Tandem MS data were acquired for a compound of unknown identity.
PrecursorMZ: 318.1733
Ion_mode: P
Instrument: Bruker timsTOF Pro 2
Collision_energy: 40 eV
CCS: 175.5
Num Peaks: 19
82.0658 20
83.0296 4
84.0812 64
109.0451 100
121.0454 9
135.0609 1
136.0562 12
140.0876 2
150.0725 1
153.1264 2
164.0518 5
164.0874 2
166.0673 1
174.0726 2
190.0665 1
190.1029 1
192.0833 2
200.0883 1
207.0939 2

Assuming [M+H]+, what neutral mass results? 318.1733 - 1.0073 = 317.1660 Da.
Only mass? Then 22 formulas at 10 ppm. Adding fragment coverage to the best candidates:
C13H21F2N5O2 -1.0 ppm, 98%
C14H25FN3O2P -2.6 ppm, 95%
C16H20FN5O +2.6 ppm, 100%
C13H24FN5OS -8.0 ppm, 94%
C11H23N7O2S +8.3 ppm, 100%
Explained-intensity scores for C16H20FN5O and C11H23N7O2S are indistinguishable; the molecular formula is C16H20FN5O (+2.6 ppm, RDBE 9).
Key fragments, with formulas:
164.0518 C9H7FNO+, loss of C7H14N4
136.0562 C8H7FN+, loss of C8H14N4O
121.0454 C8H6F+, loss of C8H15N5O
109.0451 C7H6F+, loss of C9H15N5O; fluorobenzyl
84.0812 C5H10N+, loss of C11H11FN4O; tetrahydropyridinium (piperidine type)
82.0658 C5H8N+, loss of C11H13FN4O
Substructure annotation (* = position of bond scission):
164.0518 *C(=O)N(C)Cc1ccccc1F
136.0562 *N(C)Cc1ccccc1F
109.0451 *Cc1ccccc1F
84.0812 *C1CCNCC1
We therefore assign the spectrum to CN(Cc1ccccc1F)C(=O)c1cn(C2CCNCC2)nn1, a compound of formula C16H20FN5O.
